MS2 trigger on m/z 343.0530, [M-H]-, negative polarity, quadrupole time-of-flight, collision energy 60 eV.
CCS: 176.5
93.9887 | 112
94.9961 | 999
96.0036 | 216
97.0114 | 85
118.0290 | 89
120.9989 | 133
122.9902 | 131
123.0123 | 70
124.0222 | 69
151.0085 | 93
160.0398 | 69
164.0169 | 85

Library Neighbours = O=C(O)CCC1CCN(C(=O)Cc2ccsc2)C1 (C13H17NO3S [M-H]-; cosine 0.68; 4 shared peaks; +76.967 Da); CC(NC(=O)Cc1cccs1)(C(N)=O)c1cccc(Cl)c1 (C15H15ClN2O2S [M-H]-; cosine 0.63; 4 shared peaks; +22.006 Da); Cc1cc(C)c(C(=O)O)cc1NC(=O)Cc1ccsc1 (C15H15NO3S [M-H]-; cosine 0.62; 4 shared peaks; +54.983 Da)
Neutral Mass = 344.0598
Formula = C14H17ClN2O4S
Smiles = O=C(O)CN1CCCCC(NC(=O)Cc2ccc(Cl)s2)C1=O
